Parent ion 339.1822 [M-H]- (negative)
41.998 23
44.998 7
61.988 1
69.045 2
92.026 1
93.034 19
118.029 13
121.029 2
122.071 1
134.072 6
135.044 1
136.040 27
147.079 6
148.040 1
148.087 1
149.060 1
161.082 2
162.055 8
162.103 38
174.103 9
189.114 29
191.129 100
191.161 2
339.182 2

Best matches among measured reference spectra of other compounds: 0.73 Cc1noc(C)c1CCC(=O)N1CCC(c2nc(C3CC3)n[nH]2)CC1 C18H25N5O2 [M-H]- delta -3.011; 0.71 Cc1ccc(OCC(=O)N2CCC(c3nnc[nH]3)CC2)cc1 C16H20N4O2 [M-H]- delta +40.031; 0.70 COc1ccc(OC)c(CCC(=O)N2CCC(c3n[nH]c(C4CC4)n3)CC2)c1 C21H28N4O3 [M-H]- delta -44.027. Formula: C19H24N4O2. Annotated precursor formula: C19H23N4O2-. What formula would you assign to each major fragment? 191.129 C10H15N4-; 189.114 C10H13N4-; 162.103 C9H12N3-; 136.040 C7H6NO2-; 41.998 CNO-. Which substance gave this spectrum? 4-(5-CYCLOPROPYL-4H-1,2,4-TRIAZOL-3-YL)-1-(2-ETHOXYBENZOYL)PIPERIDINE. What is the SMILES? CCOc1ccccc1C(=O)N1CCC(c2nc(C3CC3)n[nH]2)CC1. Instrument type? Orbitrap ID-X. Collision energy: NCE 60%.
